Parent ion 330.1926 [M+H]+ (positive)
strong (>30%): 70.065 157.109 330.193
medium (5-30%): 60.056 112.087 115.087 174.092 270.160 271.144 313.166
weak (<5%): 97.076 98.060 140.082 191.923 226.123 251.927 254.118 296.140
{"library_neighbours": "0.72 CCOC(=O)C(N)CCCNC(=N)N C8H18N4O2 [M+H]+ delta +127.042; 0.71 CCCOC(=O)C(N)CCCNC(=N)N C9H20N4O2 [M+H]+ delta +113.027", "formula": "C17H23N5O2", "fragments": "313.166 C17H21N4O2+; 157.109 C6H13N4O+; 70.065 C4H8N+", "neutral_losses": "H3N (ammonia) to 313.166", "groups": "amide; methoxy; primary amine; guanidine; benzene ring", "smiles": "COc1cc(NC(=O)C(N)CCCN=C(N)N)cc2ccccc12", "name": "H-Arg-4MbetaNA", "instrument": "Orbitrap ID-X", "collision_energy": "NCE 20%"}
